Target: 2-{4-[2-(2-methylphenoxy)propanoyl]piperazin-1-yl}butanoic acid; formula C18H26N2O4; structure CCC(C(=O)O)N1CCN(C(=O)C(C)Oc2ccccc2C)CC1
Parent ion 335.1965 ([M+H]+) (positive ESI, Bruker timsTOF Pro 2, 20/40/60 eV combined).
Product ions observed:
tall (over 30%): 335.198, 91.055, 135.081 | medium (5 to 30%): 127.123, 199.145, 173.129, 289.191, 84.081, 112.100, 84.068, 107.086 | short (up to 5%): 227.140, 99.092, 129.079, 171.113, 97.076
